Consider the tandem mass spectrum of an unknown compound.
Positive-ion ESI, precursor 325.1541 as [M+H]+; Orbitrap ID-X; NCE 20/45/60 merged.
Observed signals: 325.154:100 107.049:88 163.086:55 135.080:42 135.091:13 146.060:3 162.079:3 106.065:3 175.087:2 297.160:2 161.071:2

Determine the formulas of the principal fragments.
163.086 C9H11N2O+, 146.060 C9H8NO+, 135.091 C8H11N2+, 135.080 C9H11O+, 107.049 C7H7O+
Neutral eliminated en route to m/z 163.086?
C10H10O2
Which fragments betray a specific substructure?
107.049 = hydroxybenzyl
Candidate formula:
C19H20N2O3
Q: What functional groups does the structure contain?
amide, lactam, benzene ring
Predicted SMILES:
CCOc1ccc(CC(=O)Nc2ccc3c(c2)CC(=O)N3C)cc1
